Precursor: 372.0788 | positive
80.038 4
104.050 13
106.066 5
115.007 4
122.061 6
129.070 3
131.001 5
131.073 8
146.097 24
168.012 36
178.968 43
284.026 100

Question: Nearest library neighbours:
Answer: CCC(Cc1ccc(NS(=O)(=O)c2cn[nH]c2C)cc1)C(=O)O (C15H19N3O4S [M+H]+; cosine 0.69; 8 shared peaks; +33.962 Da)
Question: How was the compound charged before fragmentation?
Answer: [M+H]+
Question: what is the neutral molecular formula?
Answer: C15H18ClN3O4S
Question: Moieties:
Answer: carboxylic acid, aniline nitrogen, sulfonamide, benzene ring, pyrazole, aryl chloride
Question: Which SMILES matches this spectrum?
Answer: CCC(Cc1ccc(NS(=O)(=O)c2c(Cl)cnn2C)cc1)C(=O)O
Question: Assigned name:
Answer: 2-{[4-(4-chloro-1-methyl-1H-pyrazole-5-sulfonamido)phenyl]methyl}butanoic acid
Question: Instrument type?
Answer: Bruker timsTOF Pro 2
Question: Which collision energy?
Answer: 40 eV
Question: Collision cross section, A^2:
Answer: 171.9
